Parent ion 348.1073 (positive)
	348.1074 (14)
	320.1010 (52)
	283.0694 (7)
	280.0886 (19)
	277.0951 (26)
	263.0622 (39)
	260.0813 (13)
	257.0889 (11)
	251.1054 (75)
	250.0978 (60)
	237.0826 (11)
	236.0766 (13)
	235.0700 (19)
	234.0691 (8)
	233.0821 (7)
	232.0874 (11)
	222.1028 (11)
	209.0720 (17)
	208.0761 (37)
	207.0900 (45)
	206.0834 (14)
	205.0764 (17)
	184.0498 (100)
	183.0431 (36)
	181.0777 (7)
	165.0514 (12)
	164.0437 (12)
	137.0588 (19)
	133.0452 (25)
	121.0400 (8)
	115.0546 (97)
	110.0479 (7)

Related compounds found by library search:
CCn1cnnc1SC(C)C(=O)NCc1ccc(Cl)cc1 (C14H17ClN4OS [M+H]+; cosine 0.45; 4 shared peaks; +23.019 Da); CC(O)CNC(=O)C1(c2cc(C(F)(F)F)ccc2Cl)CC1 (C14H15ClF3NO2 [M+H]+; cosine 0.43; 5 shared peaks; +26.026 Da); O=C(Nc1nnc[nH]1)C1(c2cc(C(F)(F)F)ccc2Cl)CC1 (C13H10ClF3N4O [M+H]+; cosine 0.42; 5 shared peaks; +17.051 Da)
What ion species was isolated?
[M+H]+
Formulas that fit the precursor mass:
C16H12F3N5O (+1.8 ppm), C8H16F3N7O3S (+3.7 ppm), C12H20F3NO5S (-4.0 ppm), C18H15F2NO4 (+9.0 ppm); 81 CHNOPSFCl formulas within 10 ppm
Which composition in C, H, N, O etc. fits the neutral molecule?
C16H12F3N5O
Ion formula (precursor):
C16H13F3N5O+
Write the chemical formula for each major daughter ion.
183.0431 C10H6F3+, 165.0514 C10H7F2+, 115.0546 C9H7+
Loss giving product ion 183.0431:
C6H7N5O
Canonical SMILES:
O=C(NC1(C(F)(F)F)CCc2ccccc21)c1ccn2nnnc2c1
MS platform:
Bruker timsTOF Pro 2
Energy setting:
20/40/60 eV combined
CCS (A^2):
180.8
